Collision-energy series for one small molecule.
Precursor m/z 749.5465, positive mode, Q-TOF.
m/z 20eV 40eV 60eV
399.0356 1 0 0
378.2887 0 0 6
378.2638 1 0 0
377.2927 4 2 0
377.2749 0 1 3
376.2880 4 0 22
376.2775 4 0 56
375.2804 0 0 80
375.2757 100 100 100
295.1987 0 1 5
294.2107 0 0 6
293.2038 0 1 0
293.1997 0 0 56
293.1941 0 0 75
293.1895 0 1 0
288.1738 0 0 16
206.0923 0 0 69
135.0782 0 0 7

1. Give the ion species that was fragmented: [2M+H]+
2. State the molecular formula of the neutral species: C21H34N4O2
3. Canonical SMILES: CC(C)C(C)NC(=O)C1CCN(c2cncc(OCC3CCCC3)n2)CC1
